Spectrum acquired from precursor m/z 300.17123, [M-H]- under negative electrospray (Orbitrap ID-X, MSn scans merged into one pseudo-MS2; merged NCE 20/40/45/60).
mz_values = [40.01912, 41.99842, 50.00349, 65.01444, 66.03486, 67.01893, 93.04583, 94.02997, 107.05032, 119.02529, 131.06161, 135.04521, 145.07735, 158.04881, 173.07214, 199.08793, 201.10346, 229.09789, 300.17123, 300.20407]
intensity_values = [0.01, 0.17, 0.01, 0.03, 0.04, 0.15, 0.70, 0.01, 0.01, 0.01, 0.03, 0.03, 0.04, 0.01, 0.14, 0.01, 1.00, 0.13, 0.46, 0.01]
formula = C17H23N3O2
fragments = 229.09789 C13H13N2O2-, 201.10346 C12H13N2O-, 173.07214 C10H9N2O-, 145.07735 C9H9N2-, 93.04583 C5H5N2-, 67.01893 C4H3O-, 66.03486 C4H4N-, 41.99842 CNO-
diagnostic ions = 41.99842 = cyanate
smiles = O=C(Nc1ccncc1)C1CCCCC1C(=O)N1CCCC1
